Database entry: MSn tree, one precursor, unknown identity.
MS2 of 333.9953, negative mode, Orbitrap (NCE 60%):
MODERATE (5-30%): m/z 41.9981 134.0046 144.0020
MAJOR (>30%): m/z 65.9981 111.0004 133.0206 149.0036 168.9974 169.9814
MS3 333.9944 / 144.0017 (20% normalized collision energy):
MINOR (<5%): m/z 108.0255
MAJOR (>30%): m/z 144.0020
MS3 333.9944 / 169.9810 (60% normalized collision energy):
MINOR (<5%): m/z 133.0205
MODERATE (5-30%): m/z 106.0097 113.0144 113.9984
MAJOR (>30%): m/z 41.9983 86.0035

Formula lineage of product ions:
C15H7Cl2FN3O-, minus C9H3ClN2O gives C6H4ClFN-
{"adduct": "[M-H]-", "formula": "C15H8Cl2FN3O", "smiles": "N#CC(=NNc1ccc(F)c(Cl)c1)C(=O)c1ccc(Cl)cc1", "name": "SC99"}
